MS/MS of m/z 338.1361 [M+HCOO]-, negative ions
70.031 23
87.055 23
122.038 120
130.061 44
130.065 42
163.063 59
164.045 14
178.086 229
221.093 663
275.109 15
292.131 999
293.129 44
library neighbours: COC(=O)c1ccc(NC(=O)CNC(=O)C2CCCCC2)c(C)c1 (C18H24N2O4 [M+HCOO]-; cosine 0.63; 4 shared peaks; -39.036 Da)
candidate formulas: C14H19N3O4 (+1.2 ppm), C7H16F5N7 (-2.9 ppm), C9H20ClN7O2 (+4.1 ppm), C8H20N7O3P (+4.7 ppm), C13H24ClNO4 (-5.1 ppm); 20 CHNOPSFCl formulas within 10 ppm
formula: C14H19N3O4
fragments: 292.131 C14H18N3O4-, 221.093 C11H13N2O3-, 178.086 C10H12NO2-, 130.065 C9H8N-, 130.061 C4H8N3O2-, 122.038 C5H4N3O-
neutral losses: CH2O2 (formic acid from the adduct) to 292.131
smiles: COc1cccc2c1OCC(NC(=O)NCCC(N)=O)C2
name: 3-{[(8-methoxy-3,4-dihydro-2H-1-benzopyran-3-yl)carbamoyl]amino}propanamide
instrument: Bruker timsTOF Pro 2
collision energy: 20/40/60 eV combined
ccs: 183.5
